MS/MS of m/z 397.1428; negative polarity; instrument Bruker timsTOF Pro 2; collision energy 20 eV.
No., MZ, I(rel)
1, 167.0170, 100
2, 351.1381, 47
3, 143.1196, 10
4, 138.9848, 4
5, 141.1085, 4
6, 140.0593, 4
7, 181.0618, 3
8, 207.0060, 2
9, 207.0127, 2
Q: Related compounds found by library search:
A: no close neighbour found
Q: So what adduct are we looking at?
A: [M+HCOO]-
Q: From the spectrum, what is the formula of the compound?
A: C17H24N2O4S
Q: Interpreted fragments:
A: 351.1381 C17H23N2O4S-; 167.0170 C8H7O2S-; 143.1196 C7H15N2O-
Q: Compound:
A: 2-(2,3-dihydro-1,4-benzodioxin-6-ylsulfanyl)-N-ethyl-N-{[(propan-2-yl)carbamoyl]methyl}acetamide
Q: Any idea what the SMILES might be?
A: CCN(CC(=O)NC(C)C)C(=O)CSc1ccc2c(c1)OCCO2
